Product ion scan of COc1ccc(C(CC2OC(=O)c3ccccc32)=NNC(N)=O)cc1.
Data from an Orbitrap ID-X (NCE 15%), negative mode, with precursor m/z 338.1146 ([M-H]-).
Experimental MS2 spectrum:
abundant, 30-100%: 133.0284 [C8H5O2-], 295.1075 [C17H15N2O3-]
less abundant, 5-30%: 223.1114, 267.1012, 338.1148
low abundance, 0-5%: 144.0448 [C9H6NO-], 207.0796, 208.0877, 251.1176 [C16H15N2O-], 277.0957 [C17H13N2O2-]
